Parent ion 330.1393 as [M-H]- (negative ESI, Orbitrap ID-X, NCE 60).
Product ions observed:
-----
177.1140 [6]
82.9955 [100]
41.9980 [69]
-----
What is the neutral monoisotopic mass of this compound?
331.1467
Fragment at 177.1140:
C9H13N4-
Precursor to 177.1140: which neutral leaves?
C7H7NOS
Which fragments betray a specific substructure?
41.9980 = cyanate
State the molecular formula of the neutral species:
C16H21N5OS
IHD?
9
Propose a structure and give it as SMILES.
Cc1nc(NCCNC(=O)c2cccs2)cc(N2CCCC2)n1
